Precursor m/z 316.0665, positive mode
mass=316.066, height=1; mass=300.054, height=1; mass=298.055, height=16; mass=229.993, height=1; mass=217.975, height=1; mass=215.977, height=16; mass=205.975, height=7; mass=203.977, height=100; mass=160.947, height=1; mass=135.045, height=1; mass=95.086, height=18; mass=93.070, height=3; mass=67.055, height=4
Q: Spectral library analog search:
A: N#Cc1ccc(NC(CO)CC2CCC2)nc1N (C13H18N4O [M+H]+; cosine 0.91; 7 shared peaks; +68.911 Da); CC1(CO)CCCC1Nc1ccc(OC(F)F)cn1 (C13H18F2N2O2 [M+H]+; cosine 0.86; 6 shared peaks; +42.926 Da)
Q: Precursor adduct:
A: [M+H]+
Q: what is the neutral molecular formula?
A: C12H18BrN3O2
Q: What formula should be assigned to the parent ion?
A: C12H19BrN3O2+
Q: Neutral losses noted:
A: H2O (water) to 298.055
Q: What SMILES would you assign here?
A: Cn1ncc(NCC2(O)CCCCC2)c(Br)c1=O
Q: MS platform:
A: Bruker timsTOF Pro 2
Q: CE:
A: 40 eV
Q: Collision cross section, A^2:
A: 162.1
